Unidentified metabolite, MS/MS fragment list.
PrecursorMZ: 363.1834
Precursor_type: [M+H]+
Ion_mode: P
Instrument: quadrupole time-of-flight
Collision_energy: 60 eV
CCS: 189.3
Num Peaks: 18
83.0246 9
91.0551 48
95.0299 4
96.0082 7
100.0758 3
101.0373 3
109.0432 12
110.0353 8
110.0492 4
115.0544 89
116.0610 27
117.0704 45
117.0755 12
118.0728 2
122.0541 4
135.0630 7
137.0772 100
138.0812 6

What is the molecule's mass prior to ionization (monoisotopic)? 362.1754. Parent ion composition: C18H24FN4O3+. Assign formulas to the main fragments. 137.0772 C9H10F+, 117.0704 C9H9+, 115.0544 C9H7+. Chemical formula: C18H23FN4O3. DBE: 9. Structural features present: urea; benzene ring; morpholine; aryl fluoride. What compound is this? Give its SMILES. C(=O)(NC(C)c1ccc(F)c(C)c1)N1CC(C)OC(c2nc(C)no2)C1.
